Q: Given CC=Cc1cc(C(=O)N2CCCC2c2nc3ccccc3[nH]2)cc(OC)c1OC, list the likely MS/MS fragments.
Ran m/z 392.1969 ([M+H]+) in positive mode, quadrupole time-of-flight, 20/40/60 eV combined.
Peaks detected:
# strong
205.0867 / 392.1974
# medium
91.0544 / 119.0496 / 146.0730 / 147.0447 / 162.0682 / 171.0923 / 177.0917
# weak
115.0546 / 131.0500 / 133.0653
CCS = 206.3
